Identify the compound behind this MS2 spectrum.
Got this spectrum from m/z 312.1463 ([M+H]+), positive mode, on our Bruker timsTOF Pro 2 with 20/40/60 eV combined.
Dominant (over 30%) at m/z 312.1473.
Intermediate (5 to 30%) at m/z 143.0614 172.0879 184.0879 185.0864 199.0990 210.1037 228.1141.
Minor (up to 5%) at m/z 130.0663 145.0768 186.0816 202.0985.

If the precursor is [M+H]+, then M = 312.1463 - 1.0073 = 311.1390 Da.
Filtering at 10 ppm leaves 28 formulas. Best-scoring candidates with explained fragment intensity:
C8H19ClFN9O +1.6 ppm, 61%
C16H17N5O2 +2.6 ppm, 100%
C14H22N3O3P -2.7 ppm, 57%
C11H15F2N9 -9.1 ppm, 79%
Fragment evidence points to C16H17N5O2; deviation +2.6 ppm, 11 rings plus double bonds.
Product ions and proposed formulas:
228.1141 C13H14N3O+, loss of C3H4N2O
210.1037 C13H12N3+, loss of C3H6N2O2
186.0816 C11H10N2O+, loss of C5H8N3O
184.0879 C11H10N3+, loss of C5H8N2O2
172.0879 C10H10N3+, loss of C6H8N2O2
145.0768 C9H9N2+, loss of C7H9N3O2
143.0614 C9H7N2+, loss of C7H11N3O2
Substructure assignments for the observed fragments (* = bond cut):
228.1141 *C1CC(O)CN1c1ncnc2c(C)cccc12
210.1037 *C1CC(*)N(c2ncnc3c(C)cccc23)C1
172.0879 *CN(*)c1ncnc2c(C)cccc12
145.0768 *c1ncnc2c(C)cccc12
We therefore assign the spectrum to Cc1noc(C2CC(O)CN2c2ncnc3c(C)cccc23)n1, a compound of formula C16H17N5O2.
